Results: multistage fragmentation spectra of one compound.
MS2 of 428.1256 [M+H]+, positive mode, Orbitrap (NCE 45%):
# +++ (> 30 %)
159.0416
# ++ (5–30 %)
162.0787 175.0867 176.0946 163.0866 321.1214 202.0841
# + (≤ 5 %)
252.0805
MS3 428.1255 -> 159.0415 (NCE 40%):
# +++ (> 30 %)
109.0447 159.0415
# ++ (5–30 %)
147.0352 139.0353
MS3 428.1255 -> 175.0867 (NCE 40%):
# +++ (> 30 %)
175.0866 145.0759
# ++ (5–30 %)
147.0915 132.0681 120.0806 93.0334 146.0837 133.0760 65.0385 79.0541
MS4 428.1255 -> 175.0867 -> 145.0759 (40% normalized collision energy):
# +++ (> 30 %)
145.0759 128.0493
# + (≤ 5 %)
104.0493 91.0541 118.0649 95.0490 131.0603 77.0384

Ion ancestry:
C19H21F3N3O3S+ -(C11H15N3O3S)-> C8H6F3+
C19H21F3N3O3S+ -(C9H10F3NO2S)-> C10H11N2O+ -(CH2O)-> C9H9N2+
- Deduce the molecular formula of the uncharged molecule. C19H20F3N3O3S
- Structure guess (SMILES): N(CCn1nc(C)c(-c2ccco2)c1C)S(=O)(=O)Cc1ccc(C(F)(F)F)cc1
